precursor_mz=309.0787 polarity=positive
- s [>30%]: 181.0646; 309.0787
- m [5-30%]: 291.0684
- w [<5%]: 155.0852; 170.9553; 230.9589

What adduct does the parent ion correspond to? [M+H]+
Formulas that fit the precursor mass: C18H13ClN2O (-0.7 ppm), C15H16O5S (-1.4 ppm), C14H14FN2O3P (-3.8 ppm); 33 CHNOPSFCl formulas within 5 ppm
Formula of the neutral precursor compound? C18H13ClN2O
Write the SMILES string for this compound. O=C(Nc1ccc(Cl)cn1)c1ccc2c3c(cccc13)CC2
Instrument: Orbitrap ID-X
CE: 20% (normalized)
